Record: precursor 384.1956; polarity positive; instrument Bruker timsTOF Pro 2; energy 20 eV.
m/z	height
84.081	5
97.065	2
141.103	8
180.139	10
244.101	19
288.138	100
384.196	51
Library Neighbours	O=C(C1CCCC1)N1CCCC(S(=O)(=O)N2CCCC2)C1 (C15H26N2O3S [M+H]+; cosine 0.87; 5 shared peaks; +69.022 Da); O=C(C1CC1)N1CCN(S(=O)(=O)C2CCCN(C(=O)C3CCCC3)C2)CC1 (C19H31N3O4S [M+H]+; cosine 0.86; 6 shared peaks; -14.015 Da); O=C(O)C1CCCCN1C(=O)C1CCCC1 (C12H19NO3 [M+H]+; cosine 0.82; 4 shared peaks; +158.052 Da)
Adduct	[M+H]+
Formula	C18H29N3O4S
Fragments	288.138 C12H22N3O3S+, 244.101 C11H18NO3S+, 180.139 C11H18NO+, 141.103 C7H13N2O+, 84.081 C5H10N+
Diagnostic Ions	84.081 = tetrahydropyridinium (piperidine type)
Smiles	CC(C)c1cc(CNS(=O)(=O)C2CCCN(C(=O)C3CCCC3)C2)on1
Name	1-cyclopentanecarbonyl-N-{[3-(propan-2-yl)-1,2-oxazol-5-yl]methyl}piperidine-3-sulfonamide
